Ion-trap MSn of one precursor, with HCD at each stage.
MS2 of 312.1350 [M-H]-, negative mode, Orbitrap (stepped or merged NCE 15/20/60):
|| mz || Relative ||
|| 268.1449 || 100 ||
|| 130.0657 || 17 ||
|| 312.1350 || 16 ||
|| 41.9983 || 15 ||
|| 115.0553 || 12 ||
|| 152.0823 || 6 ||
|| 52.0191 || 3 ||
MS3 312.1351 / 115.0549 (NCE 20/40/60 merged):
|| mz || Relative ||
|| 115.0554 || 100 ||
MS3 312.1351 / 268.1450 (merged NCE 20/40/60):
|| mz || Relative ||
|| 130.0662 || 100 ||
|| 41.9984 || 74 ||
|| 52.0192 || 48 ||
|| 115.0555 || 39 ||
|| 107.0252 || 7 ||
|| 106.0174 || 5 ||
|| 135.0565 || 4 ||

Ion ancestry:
C17H18N3O3-, minus C8H11N3O3 gives C9H7-
C17H18N3O3-, minus CO2 gives C16H18N3O-
Question: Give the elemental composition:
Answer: C17H19N3O3
Question: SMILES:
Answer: c1(CC(=O)NC2CC(C(=O)O)c3ccccc32)ccn(CC)n1
